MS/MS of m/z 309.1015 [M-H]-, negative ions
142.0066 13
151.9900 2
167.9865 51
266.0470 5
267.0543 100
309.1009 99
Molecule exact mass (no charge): 310.1084
Which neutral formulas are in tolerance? C15H19ClN2O3 (+1.1 ppm), C15H22Cl2F2 (+6.8 ppm), C15H19ClF4 (-7.6 ppm); 46 CHNOPSFCl formulas within 10 ppm
Molecular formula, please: C15H19ClN2O3
Fragmentation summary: 267.0543 C12H12ClN2O3-; 266.0470 C12H11ClN2O3-; 167.9865 C7H3ClNO2-; 142.0066 C6H5ClNO-
Precursor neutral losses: C3H6 (propene) to 267.0543
Any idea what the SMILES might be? CC(C)Oc1c(Cl)cccc1NC(=O)C1CCCC(=O)N1
Which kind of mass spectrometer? Bruker timsTOF Pro 2
CE: 20 eV
CCS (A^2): 171.7
